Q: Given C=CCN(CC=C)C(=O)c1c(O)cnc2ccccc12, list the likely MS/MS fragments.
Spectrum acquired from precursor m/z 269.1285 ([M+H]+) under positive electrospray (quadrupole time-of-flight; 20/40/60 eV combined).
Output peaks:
peak,MZ,Abund,ion
1,89.039,13,
2,98.097,18,C6H12N+
3,101.039,5,
4,116.050,30,C8H6N+
5,128.050,35,C9H6N+
6,144.045,67,C9H6NO+
7,172.040,100,C10H6NO2+
8,269.129,19,C16H17N2O2+
